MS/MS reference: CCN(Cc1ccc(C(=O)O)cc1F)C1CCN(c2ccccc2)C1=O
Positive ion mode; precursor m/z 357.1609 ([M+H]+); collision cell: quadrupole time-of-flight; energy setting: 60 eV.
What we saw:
77.0389 12
91.0550 4
95.0298 5
97.0456 4
106.0661 12
125.0407 100
153.0355 30
160.0766 7
